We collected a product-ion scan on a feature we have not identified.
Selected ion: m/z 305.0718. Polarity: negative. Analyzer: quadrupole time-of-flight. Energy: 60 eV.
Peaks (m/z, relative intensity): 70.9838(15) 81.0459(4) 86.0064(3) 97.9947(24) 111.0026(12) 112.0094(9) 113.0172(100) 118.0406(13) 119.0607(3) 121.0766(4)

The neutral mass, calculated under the [M-H]- assumption, is 305.0718 + 1.0073 = 306.0791 Da.
Of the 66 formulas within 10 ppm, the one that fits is C13H14N4O3S (+1.4 ppm, RDBE 9).
Explained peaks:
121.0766 C7H9N2-, loss of C6H4N2O3S
119.0607 C7H7N2-, loss of C6H6N2O3S
118.0406 C6H4N3-, loss of C7H9NO3S
113.0172 C4H5N2S-, loss of C9H8N2O3
111.0026 C4H3N2S-, loss of C9H10N2O3
86.0064 C3H4NS-, loss of C10H9N3O3
81.0459 C4H5N2-, loss of C9H8N2O3S
Bond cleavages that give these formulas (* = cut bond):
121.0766 *c1cnn2c1CCCC2
119.0607 *c1cnn2c1CCCC2
113.0172 *NCc1nc(*)cs1
111.0026 *NCc1nc(*)cs1
Structure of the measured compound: 2-[({4H,5H,6H,7H-pyrazolo[1,5-a]pyridin-3-yl}formamido)methyl]-1,3-thiazole-4-carboxylic acid, C13H14N4O3S, O=C(O)c1csc(CNC(=O)c2cnn3c2CCCC3)n1.
